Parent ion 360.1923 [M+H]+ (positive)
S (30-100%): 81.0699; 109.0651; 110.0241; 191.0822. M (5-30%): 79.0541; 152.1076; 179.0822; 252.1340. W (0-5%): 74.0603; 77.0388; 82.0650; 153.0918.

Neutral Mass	359.1845
Candidate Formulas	C11H27ClFN7O3 (+0.6 ppm), C19H25N3O4 (+1.4 ppm), C12H22F5N7 (-1.8 ppm), C11H29N5O6S (+3.3 ppm), C11H26FN5O7 (+9.5 ppm); 49 CHNOPSFCl formulas within 10 ppm
Formula	C19H25N3O4
Fragments	252.1340 C12H18N3O3+; 191.0822 C10H11N2O2+; 179.0822 C9H11N2O2+; 152.1076 C9H14NO+; 110.0241 C5H4NO2+; 109.0651 C7H9O+; 81.0699 C6H9+; 79.0541 C6H7+
Smiles	Cc1ocnc1C(=O)N1CCC2(C1)CN(C(=O)C1C3CCCC31)CCO2
Name	9-{bicyclo[3.1.0]hexane-6-carbonyl}-2-(5-methyl-1,3-oxazole-4-carbonyl)-6-oxa-2,9-diazaspiro[4.5]decane
Instrument	Bruker timsTOF Pro 2
Collision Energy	40 eV
Ccs	183.1
